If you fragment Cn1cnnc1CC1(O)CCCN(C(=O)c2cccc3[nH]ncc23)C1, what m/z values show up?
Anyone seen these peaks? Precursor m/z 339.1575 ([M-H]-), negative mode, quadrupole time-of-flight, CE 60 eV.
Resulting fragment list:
strong (>30%): 116.0387 81.0338
medium (5-30%): 242.0936 90.0334
weak (<5%): 242.1092 242.0863 196.0543 159.0574 145.0431 144.0450 144.0415 142.0416 96.0562
Ion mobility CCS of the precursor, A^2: 175.9
